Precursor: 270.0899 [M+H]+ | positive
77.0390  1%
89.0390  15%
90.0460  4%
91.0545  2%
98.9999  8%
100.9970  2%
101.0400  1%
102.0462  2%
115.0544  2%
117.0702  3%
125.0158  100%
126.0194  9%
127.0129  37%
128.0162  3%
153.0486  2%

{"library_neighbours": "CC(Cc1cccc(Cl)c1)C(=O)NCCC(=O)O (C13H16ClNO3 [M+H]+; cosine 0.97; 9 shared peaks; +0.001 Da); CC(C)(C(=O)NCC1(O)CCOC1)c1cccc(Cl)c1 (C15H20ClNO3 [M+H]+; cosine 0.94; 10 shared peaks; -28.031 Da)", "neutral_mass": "269.0819", "formula": "C13H16ClNO3", "smiles": "CC(C)(C(=O)NCCC(=O)O)c1cccc(Cl)c1", "instrument": "Bruker timsTOF Pro 2", "collision_energy": "60 eV", "ccs": "161.6"}
